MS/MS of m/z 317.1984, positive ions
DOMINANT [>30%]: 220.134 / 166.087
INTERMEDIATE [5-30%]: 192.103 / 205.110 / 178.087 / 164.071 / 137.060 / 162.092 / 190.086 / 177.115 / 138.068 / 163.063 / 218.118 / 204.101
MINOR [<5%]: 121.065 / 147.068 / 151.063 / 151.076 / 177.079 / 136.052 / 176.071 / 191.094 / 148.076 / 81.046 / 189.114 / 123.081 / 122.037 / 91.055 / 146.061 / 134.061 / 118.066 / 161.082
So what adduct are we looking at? [M+H]+
Formula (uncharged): C17H24N4O2
Which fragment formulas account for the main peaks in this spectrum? 220.134 C13H18NO2+; 192.103 C11H14NO2+; 190.086 C11H12NO2+; 178.087 C10H12NO2+; 166.087 C9H12NO2+; 164.071 C9H10NO2+; 162.092 C10H12NO+; 137.060 C8H9O2+
Output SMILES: [nH]1ccc(CNC2CCN(c3cc(OC)cc(OC)c3)CC2)n1
Instrument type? Bruker timsTOF Pro 2
Which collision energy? 40 eV
Collision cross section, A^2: 175.7
